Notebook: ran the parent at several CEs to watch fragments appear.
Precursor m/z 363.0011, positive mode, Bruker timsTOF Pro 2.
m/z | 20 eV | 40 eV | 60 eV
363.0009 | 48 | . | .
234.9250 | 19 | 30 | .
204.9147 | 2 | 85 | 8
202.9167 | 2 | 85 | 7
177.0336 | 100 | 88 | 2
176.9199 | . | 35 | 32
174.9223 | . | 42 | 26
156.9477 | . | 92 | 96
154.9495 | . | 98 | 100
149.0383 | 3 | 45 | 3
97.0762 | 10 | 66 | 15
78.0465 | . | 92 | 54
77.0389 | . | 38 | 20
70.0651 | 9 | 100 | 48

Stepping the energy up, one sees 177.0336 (C5H9N2O3S+) lose its lead to 154.9495 (C6H4Br+).
What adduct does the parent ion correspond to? [M+H]+
Assigned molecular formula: C12H15BrN2O4S
Suggested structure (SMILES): COc1ccc(Br)cc1S(=O)(=O)NC1CCCNC1=O
